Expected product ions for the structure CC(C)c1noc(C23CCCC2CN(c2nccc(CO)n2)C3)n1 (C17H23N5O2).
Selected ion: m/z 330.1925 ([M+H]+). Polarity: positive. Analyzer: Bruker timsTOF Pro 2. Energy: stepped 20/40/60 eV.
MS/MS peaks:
mz,intensity
77.0395,3
81.0707,5
120.0563,4
138.0669,20
152.0827,4
171.0797,4
172.0879,6
200.1190,7
218.1297,55
330.1937,100
